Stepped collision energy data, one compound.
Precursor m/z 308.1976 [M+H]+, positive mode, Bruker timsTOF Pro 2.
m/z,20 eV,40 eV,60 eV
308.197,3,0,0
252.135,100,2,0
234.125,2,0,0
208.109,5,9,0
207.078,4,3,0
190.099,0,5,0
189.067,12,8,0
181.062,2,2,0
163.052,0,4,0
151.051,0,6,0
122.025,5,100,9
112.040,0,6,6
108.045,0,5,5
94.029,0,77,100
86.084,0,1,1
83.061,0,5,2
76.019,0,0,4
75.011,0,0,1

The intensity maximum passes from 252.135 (C12H18N3O3+) at low energy to 94.029 (C5H4NO+) at high energy.
Dominant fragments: 252.135 C12H18N3O3+, 189.067 C10H9N2O2+, 122.025 C6H4NO2+, 94.029 C5H4NO+
Composition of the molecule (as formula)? C16H25N3O3
Proposed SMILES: C1C(O)C(N(C)C)CN1C(=O)c1ccc(OC(C)(C)C)cn1
Identify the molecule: (3S,4S)-1-[5-(tert-butoxy)pyridine-2-carbonyl]-4-(dimethylamino)pyrrolidin-3-ol
